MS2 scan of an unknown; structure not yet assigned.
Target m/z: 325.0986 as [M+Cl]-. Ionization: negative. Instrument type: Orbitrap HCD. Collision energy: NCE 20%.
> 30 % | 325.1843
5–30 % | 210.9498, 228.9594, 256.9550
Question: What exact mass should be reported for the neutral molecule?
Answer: 290.1300
Question: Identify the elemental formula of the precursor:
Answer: C12H22ClN2O4S-
Question: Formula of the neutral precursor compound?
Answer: C12H22N2O4S
Question: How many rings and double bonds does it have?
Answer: 3
Question: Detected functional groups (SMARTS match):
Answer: sulfone; methoxy; urea
Question: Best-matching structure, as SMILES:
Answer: COC1(CNC(=O)N2CCS(=O)(=O)CC2C)CCC1
